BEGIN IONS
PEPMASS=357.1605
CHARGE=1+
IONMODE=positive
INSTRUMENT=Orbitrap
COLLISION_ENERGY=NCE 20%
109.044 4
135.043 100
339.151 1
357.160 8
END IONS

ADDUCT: [M+H]+
CANDIDATE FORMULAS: C20H21FN2O3 (-1.1 ppm), C18H21ClN6 (+4.5 ppm), C10H22ClF5N6 (+4.9 ppm); 36 CHNOPSFCl formulas within 5 ppm
FORMULA: C20H21FN2O3
PRECURSOR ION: C20H22FN2O3+
FRAGMENTS: 135.043 C8H7O2+; 109.044 C7H6F+
DIAGNOSTIC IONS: 135.043 = methylenedioxybenzyl or methoxybenzoyl, 109.044 = fluorobenzyl
SMILES: COc1ccccc1C(=O)NCC1CC(=O)N(Cc2ccc(F)cc2)C1
